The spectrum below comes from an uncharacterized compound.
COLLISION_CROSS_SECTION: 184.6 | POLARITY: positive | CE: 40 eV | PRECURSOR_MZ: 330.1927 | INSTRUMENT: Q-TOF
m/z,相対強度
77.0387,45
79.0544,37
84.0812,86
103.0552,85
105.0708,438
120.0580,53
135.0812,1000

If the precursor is [M+H]+, then M = 330.1927 - 1.0073 = 329.1854 Da.
26 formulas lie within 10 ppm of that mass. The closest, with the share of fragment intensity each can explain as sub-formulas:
C17H23N5O2 +0.8 ppm, 100%
C14H24FN5O3 -2.7 ppm, 100%
C12H24ClN9 +3.4 ppm, 100%
C17H23N5O2 or C12H24ClN9? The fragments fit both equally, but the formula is C17H23N5O2 (+0.8 ppm, RDBE 9).
Formulas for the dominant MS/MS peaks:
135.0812 C9H11O+, loss of C8H13N5O
105.0708 C8H9+, loss of C9H15N5O2
103.0552 C8H7+, loss of C9H17N5O2
84.0812 C5H10N+, loss of C12H14N4O2; tetrahydropyridinium (piperidine type)
77.0387 C6H5+, loss of C11H19N5O2; phenyl
Cleavage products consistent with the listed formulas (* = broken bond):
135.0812 *C(C)c1ccccc1OC
105.0708 *c1ccccc1C(*)C
103.0552 *c1ccccc1C(*)C
84.0812 *C1CCNCC1
It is N-[1-(2-methoxyphenyl)ethyl]-1-(piperidin-4-yl)-1H-1,2,3-triazole-4-carboxamide, C17H23N5O2; SMILES string COc1ccccc1C(C)NC(=O)c1cn(C2CCNCC2)nn1.
